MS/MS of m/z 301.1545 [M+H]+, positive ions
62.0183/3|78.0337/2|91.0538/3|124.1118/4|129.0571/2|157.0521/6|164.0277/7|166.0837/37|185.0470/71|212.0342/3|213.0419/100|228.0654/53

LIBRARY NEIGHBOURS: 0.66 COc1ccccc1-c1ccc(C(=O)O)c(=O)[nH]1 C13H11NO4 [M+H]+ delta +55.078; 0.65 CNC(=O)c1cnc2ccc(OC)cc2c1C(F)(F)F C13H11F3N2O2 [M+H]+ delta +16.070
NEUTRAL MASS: 300.1474
FORMULA: C17H20N2O3
FRAGMENTS: 228.0654 C13H10NO3+, 213.0419 C12H7NO3+, 185.0470 C11H7NO2+, 157.0521 C10H7NO+
NEUTRAL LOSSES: C4H11N (diethylamine) to 228.0654
GROUPS: amide, methoxy, benzene ring, pyridine
SMILES: CCN(CC)C(=O)c1cccnc1Oc1ccccc1OC
INSTRUMENT: Orbitrap ID-X
COLLISION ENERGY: NCE 60%
